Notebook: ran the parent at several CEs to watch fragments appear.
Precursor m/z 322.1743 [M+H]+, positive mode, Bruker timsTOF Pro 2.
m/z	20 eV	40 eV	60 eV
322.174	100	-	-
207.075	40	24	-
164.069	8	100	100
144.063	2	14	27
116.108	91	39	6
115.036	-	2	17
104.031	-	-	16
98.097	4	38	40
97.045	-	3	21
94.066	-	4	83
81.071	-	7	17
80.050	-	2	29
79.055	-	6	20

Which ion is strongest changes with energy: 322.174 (C14H23F3N3O2+) at the low end, 164.069 (C9H10NO2+) at the high end.
1. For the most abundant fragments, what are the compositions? 207.075 C8H10F3N2O+, 164.069 C9H10NO2+, 116.108 C6H14NO+, 104.031 C4H4F2N+, 98.097 C6H12N+, 81.071 C6H9+
2. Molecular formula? C14H22F3N3O2
3. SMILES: CC(C)C1(O)CN(C(=O)NCC23CNCC2(C(F)(F)F)C3)C1
